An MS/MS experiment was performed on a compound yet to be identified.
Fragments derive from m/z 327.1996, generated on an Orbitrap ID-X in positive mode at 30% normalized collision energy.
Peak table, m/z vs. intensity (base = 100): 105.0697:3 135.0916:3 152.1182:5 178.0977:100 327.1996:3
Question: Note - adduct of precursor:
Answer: [M+H]+
Question: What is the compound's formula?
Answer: C16H24F2N4O
Question: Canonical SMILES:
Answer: O=C(NCC1CCCCC1(F)F)N1CCC(c2cnc[nH]2)CC1
